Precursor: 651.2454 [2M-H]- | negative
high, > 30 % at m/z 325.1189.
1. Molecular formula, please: C18H18N2O4
2. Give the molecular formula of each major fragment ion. 325.1189 C18H17N2O4-
3. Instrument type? Bruker timsTOF Pro 2
4. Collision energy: 20 eV
5. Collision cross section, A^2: 246.5
